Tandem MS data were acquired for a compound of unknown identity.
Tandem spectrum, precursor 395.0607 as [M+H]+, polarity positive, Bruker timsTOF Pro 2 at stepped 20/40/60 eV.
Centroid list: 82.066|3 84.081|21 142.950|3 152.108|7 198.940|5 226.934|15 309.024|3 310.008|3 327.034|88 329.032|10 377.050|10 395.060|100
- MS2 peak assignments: 327.034 C13H16BrN2O3+; 226.934 C8H4BrO3+; 84.081 C5H10N+
- Neutral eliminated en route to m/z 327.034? C4H4O
- Structurally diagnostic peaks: 84.081 = tetrahydropyridinium (piperidine type)
- What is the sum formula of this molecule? C17H19BrN2O4
- What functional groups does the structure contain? carboxylic acid; amide; benzene ring; piperidine; aryl bromide
- Exam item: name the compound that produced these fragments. 3-bromo-5-[(1-cyclopropanecarbonylpiperidin-4-yl)carbamoyl]benzoic acid
- Annotation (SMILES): O=C(O)c1cc(Br)cc(C(=O)NC2CCN(C(=O)C3CC3)CC2)c1
